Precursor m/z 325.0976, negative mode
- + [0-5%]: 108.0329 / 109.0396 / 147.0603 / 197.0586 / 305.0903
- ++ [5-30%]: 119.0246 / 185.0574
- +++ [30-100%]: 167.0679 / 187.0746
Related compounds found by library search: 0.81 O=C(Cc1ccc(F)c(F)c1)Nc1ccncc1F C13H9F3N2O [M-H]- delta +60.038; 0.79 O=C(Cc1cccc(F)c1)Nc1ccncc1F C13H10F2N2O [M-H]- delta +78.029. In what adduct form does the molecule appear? [M-H]-. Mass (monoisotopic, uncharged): 326.1042. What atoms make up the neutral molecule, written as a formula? C16H14F4N2O. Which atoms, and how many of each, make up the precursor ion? C16H13F4N2O-. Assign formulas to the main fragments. 185.0574 C10H8F3-, 167.0679 C10H9F2-, 119.0246 C6H3N2O-. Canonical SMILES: CC(C)(C(=O)Nc1ccncc1F)c1cccc(C(F)(F)F)c1. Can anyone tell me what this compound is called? N-(3-fluoropyridin-4-yl)-2-methyl-2-[3-(trifluoromethyl)phenyl]propanamide. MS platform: Bruker timsTOF Pro 2. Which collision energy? 40 eV. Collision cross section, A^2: 172.4.
